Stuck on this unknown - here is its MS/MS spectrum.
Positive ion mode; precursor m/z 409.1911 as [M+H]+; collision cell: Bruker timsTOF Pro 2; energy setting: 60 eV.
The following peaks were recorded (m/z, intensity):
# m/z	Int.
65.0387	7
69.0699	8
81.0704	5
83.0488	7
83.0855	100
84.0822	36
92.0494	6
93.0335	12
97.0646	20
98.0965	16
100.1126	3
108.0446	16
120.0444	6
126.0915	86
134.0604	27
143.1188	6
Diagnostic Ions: 84.0822 = tetrahydropyridinium (piperidine type)
Formula: C19H28N4O4S
Smiles: CC(=O)Nc1ccc(S(=O)(=O)N2CCN(C(=O)N3CCC(C)CC3)CC2)cc1
